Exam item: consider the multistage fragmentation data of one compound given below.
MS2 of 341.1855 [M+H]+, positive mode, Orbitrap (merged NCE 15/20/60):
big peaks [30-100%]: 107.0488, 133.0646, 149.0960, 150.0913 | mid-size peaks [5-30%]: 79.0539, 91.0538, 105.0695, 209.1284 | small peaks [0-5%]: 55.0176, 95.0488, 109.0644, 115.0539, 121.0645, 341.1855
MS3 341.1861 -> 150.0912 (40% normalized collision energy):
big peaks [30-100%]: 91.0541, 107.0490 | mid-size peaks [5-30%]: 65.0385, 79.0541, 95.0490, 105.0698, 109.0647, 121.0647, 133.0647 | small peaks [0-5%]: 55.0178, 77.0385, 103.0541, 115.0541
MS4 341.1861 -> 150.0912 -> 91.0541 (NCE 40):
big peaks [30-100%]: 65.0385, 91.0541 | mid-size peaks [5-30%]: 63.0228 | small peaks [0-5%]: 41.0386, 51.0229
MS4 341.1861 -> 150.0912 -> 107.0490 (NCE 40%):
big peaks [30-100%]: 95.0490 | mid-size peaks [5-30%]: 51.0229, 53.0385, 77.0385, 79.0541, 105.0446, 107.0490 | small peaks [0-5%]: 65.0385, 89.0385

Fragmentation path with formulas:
C20H25N2O3+ -(C11H13NO2)-> C9H12NO+ -(C2H5NO)-> C7H7+
C20H25N2O3+ -(C11H13NO2)-> C9H12NO+ -(C2H5N)-> C7H7O+
1. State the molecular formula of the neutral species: C20H24N2O3
2. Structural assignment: CC(C)Oc1ccccc1CNC(=O)NC1c2ccccc2CC1O
